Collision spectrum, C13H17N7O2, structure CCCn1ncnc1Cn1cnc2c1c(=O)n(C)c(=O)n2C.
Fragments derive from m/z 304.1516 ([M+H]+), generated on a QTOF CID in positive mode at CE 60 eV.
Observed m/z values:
- 82.041,100
- 84.056,18
- 96.056,6
- 108.056,2
- 109.051,52
- 124.051,3
- 124.088,8
- 150.077,2
Ion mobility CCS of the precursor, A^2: 168.4
